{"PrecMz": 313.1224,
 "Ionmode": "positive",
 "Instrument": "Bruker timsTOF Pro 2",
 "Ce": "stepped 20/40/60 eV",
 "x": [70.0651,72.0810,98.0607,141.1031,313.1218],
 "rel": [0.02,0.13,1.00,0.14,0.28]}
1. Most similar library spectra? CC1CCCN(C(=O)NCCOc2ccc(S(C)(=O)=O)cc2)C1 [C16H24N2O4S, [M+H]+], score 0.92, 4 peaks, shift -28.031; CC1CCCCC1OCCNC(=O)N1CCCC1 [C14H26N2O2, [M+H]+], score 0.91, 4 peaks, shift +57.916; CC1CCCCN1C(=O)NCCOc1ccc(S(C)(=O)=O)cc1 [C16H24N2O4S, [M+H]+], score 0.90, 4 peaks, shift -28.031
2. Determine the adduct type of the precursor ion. [M+H]+
3. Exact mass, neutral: 312.1144
4. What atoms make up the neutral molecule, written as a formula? C14H20N2O4S
5. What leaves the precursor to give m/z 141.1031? C7H8O3S
6. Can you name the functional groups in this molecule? sulfone; urea; benzene ring; pyrrolidine
7. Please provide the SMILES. CS(=O)(=O)c1ccc(OCCNC(=O)N2CCCC2)cc1
